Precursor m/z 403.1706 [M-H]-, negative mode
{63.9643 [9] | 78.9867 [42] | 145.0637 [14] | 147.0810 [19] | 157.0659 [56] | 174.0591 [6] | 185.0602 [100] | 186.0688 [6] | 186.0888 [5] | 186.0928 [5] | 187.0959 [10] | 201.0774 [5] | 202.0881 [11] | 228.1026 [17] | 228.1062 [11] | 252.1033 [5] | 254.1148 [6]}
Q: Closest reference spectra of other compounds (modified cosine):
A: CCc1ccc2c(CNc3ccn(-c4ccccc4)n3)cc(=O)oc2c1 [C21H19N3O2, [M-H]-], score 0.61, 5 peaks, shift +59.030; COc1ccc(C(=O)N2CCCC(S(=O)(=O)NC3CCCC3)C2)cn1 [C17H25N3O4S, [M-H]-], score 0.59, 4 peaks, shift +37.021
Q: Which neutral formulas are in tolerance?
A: C21H25F5O2 (+1.0 ppm), C18H26F6O3 (-1.8 ppm), C21H28N2O4S (+2.2 ppm), C18H26F2N2O6 (+4.9 ppm), C18H24N6O5 (-7.3 ppm); 124 CHNOPSFCl formulas within 10 ppm
Q: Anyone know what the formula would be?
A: C21H28N2O4S
Q: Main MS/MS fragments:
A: 228.1026 C14H14NO2-, 202.0881 C12H12NO2-, 157.0659 C11H9O-, 147.0810 C10H11O-, 78.9867 CH3O2S-
Q: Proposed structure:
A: Cc1ccc2c(CC(=O)NC3CS(=O)(=O)CC3N3CCCCC3)coc2c1C
Q: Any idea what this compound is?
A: 2-(6,7-dimethyl-1-benzofuran-3-yl)-N-[1,1-dioxo-4-(piperidin-1-yl)-1lambda6-thiolan-3-yl]acetamide
Q: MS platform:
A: Bruker timsTOF Pro 2
Q: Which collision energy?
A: 60 eV
Q: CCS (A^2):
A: 196.5
